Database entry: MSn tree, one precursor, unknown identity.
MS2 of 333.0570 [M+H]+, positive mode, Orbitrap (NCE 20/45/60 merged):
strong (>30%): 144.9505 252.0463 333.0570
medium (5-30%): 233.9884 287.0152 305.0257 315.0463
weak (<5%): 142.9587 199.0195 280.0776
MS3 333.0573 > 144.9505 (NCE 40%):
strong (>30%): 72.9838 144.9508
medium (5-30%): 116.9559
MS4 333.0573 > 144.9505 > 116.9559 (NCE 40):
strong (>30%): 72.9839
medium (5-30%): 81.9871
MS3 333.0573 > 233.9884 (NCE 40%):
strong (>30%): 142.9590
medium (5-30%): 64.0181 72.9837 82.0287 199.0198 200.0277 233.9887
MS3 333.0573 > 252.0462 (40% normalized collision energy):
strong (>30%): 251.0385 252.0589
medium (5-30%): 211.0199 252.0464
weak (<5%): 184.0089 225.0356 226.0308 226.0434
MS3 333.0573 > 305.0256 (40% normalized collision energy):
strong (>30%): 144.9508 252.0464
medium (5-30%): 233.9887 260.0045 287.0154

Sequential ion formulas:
C15H14ClN4OS+ -(C10H12N4)-> C5H2ClOS+ -(CO)-> C4H2ClS+
C15H14ClN4OS+ -(C2H6ClO)-> C13H8N4S+
C15H14ClN4OS+ -(C2H4)-> C13H10ClN4OS+
Assigned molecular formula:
C15H13ClN4OS
What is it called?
5-CHLORO-N-{3-CYCLOBUTYL-[1,2,4]TRIAZOLO[4,3-A]PYRIDIN-8-YL}THIOPHENE-2-CARBOXAMIDE
Give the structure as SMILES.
O=C(Nc1cccn2c(C3CCC3)nnc12)c1ccc(Cl)s1
